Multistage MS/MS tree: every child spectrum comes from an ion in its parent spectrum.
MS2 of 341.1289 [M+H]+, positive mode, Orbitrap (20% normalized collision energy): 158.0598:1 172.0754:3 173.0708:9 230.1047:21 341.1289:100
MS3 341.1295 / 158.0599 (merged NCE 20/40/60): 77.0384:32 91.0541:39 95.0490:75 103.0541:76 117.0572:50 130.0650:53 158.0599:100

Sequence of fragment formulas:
C19H18FN2O3+, minus C9H10FNO2 gives C10H8NO+
formula	C19H17FN2O3
smiles	CC(Oc1ccccc1F)C(=O)NCc1cncc(-c2ccco2)c1
